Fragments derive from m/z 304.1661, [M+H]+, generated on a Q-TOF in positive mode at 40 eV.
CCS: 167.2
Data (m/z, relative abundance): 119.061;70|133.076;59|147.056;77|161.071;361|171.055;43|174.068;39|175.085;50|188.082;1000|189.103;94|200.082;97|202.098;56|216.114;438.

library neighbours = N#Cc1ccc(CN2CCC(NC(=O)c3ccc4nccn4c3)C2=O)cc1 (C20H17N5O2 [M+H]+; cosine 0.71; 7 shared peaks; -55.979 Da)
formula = C16H21N3O3
precursor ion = C16H22N3O3+
rdbe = 8
smiles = CCn1c(=O)c(N2CCOC(COC)C2)nc2ccccc21
